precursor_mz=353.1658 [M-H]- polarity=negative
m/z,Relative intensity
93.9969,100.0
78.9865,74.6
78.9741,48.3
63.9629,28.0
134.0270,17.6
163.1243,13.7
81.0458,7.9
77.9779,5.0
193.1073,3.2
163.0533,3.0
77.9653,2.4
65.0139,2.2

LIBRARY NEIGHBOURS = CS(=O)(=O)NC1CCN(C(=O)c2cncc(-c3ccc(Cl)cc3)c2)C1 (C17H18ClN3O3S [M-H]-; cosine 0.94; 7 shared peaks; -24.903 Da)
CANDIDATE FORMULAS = C16H26N4O3S (+1.5 ppm), C12H25F2N6O2P (-3.9 ppm), C12H28ClN6O2P (+8.7 ppm), C21H26N2OS (-9.9 ppm); 49 CHNOPSFCl formulas within 10 ppm
FORMULA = C16H26N4O3S
PRECURSOR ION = C16H25N4O3S-
FRAGMENTS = 163.1243 C10H15N2-, 134.0270 C4H8NO2S-, 93.9969 CH4NO2S-, 81.0458 C4H5N2-, 78.9865 CH3O2S-, 78.9741 HNO2S-, 77.9779 CH2O2S-, 63.9629 O2S-
SMILES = C1CN(C(=O)c2cc(C)n(C3CCCCC3)n2)CC1NS(C)(=O)=O
INSTRUMENT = Bruker timsTOF Pro 2
COLLISION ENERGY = 60 eV
CCS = 193.4
